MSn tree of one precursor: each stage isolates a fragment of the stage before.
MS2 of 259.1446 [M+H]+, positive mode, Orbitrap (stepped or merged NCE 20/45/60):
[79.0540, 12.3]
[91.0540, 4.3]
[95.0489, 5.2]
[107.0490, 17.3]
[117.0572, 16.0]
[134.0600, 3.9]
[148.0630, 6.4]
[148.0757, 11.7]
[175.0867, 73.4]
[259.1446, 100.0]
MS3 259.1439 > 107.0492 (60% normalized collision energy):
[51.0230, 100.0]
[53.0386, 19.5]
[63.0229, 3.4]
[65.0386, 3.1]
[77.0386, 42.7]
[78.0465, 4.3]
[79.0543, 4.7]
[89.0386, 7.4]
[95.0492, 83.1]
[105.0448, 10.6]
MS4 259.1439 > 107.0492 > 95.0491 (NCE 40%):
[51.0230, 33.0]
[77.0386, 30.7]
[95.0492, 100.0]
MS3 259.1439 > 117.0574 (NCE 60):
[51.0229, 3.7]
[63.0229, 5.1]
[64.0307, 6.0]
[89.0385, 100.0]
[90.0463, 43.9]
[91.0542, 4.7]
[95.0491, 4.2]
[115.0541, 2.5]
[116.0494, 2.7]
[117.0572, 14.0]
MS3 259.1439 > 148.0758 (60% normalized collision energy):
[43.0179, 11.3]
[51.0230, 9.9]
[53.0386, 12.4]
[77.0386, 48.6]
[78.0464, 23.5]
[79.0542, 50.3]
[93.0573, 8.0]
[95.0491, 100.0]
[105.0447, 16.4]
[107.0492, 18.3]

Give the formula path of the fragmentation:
C15H19N2O2+ -(C8H12N2O)-> C7H7O+ -(C)-> C6H7O+
1. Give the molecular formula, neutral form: C15H18N2O2
2. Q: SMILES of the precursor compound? Cc1cccc2nc(N3CCOCC4(CC4)C3)oc12
